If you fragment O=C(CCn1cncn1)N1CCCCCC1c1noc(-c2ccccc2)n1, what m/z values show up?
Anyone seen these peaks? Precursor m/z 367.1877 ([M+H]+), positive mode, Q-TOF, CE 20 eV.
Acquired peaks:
strong (>30%): 124.051 298.156 367.188
medium (5-30%): 98.097 152.108 244.146
weak (<5%): 105.034 176.119 280.146 349.179
Ion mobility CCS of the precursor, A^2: 189.3
